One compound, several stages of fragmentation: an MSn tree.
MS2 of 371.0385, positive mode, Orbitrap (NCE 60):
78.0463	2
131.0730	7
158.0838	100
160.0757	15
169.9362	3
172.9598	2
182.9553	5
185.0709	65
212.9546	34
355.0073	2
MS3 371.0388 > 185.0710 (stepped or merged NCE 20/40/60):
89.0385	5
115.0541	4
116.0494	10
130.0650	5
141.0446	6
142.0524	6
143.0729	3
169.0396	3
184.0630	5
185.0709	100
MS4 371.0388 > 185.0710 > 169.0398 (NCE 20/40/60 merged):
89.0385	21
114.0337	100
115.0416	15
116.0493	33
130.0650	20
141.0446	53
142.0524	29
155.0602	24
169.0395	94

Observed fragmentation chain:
C18H16BrN2O2+ -(C7H7BrO)-> C11H9N2O+ -(CH4)-> C10H5N2O+
{"adduct": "[M+H]+", "formula": "C18H15BrN2O2", "smiles": "COc1ccc(Br)cc1C(=O)Nc1cccc2nc(C)ccc12"}
